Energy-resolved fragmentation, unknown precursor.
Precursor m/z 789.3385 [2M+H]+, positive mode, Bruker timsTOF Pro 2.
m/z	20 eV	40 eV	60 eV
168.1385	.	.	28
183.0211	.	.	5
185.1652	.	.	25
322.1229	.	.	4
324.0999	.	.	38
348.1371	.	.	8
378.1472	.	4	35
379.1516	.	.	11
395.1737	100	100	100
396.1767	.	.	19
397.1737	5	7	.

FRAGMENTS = 395.1737 C20H28ClN2O4+; 378.1472 C20H25ClNO4+; 324.0999 C16H19ClNO4+; 185.1652 C10H21N2O+; 168.1385 C10H18NO+
FORMULA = C20H27ClN2O4
SMILES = NC1CCOC(C2CCN(C(=O)Cc3cc(Cl)c4c(c3)OCCO4)CC2)C1
